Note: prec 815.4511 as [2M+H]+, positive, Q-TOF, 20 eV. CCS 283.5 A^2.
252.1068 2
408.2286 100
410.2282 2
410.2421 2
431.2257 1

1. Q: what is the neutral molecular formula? C24H29N3O3
2. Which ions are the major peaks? 408.2286 C24H30N3O3+
